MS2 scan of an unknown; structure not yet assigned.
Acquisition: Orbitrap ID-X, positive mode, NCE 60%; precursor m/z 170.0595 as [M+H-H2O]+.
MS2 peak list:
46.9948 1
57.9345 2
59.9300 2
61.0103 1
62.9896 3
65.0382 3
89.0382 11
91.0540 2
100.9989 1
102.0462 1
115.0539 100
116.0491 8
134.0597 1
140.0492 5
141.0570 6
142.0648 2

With [M+H-H2O]+ as the ion type, we get M = 170.0595 + 17.0033 = 187.0628.
Q: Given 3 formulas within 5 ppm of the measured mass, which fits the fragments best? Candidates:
C11H9NO2 -2.9 ppm, 93%
C6H9F4NO +4.1 ppm, 0%
Assigning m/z 141.0570 as C10H7N+ works for C11H9NO2; the same peak has no subformula in C6H9F4NO.
The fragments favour C11H9NO2 (-2.9 ppm; RDBE 8).
Taking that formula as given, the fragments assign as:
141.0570 C10H7N+, loss of CHO
140.0492 C10H6N+, loss of formaldehyde (CH2O)
Substructures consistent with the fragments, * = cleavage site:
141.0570 *c1cccc2ccc(C)nc12
140.0492 *c1cccc2ccc(C)nc12
Correct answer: Cc1ccc2cccc(C(=O)O)c2n1 with formula C11H9NO2
